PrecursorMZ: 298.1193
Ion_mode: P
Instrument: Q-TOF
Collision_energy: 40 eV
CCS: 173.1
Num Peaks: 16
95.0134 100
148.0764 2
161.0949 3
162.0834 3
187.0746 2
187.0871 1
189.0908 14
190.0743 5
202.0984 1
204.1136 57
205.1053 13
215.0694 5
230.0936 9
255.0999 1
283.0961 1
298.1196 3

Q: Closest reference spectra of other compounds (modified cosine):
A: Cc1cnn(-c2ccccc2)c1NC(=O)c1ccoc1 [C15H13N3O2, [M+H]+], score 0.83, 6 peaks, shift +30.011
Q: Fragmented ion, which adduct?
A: [M+H]+
Q: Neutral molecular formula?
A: C16H15N3O3
Q: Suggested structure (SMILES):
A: COc1cccc(-c2cc(NC(=O)c3ccoc3)n(C)n2)c1
